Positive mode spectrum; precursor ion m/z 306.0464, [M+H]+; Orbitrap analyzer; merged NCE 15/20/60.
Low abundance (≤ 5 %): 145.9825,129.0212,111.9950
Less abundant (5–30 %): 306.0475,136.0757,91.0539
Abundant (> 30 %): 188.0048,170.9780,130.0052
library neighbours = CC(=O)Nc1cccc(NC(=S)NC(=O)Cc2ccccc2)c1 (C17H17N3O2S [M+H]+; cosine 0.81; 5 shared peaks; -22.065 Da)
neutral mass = 305.0390
candidate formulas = C14H12ClN3OS (+0.5 ppm), C12H5F6N3 (+1.2 ppm), C12H17ClNO2PS (-4.9 ppm); 30 CHNOPSFCl formulas within 5 ppm
formula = C14H12ClN3OS
precursor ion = C14H13ClN3OS+
smiles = O=C(Cc1ccccc1)NC(=S)Nc1ccc(Cl)cn1
